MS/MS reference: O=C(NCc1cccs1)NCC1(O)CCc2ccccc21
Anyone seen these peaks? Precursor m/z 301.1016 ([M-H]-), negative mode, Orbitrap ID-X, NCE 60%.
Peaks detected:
MZ=41.998, rel=1.000, ion=CNO-
MZ=82.995, rel=0.336, ion=C4H3S-
MZ=144.081, rel=0.120, ion=C10H10N-
MZ=162.092, rel=0.105, ion=C10H12NO-
